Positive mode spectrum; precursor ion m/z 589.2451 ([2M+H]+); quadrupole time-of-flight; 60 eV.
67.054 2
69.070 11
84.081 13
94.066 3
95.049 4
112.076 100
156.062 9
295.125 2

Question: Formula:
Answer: C15H16F2N2O2
Question: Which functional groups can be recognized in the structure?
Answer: amide; lactam; benzene ring; aryl fluoride
Question: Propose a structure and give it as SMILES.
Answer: O=C1CCCCC(C(=O)N2CCc3c(F)ccc(F)c32)N1
